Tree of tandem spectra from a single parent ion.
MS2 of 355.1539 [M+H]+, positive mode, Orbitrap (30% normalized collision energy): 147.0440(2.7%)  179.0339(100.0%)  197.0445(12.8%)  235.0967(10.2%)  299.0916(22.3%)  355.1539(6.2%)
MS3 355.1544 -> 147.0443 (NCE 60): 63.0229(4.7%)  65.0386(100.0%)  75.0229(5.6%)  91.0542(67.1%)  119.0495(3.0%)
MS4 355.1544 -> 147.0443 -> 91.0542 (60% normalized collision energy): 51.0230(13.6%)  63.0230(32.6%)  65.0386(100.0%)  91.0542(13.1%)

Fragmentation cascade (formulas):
C21H23O5+ -(C12H16O3)-> C9H7O2+ -(C2O2)-> C7H7+
1. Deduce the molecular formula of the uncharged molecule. C21H22O5
2. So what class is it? Flavonoids / Flavans
3. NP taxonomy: Shikimates and Phenylpropanoids; Flavonoids
4. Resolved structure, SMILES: COc1cc(O)c(CC=C(C)C)c2c1C(=O)CC(c1ccc(O)cc1)O2
5. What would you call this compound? Isoxanthohumol(Sophora)
